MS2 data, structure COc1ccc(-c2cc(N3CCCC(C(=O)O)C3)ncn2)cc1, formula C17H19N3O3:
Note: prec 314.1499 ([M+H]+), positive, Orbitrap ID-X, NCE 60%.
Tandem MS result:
128.0704 0.07,
144.0681 0.04,
160.0755 0.04,
171.0917 0.03,
187.0865 0.04,
198.1022 0.06,
214.0975 0.07,
226.1340 0.45,
268.1447 0.03,
271.1316 0.88,
299.1265 0.62,
314.1500 1.00
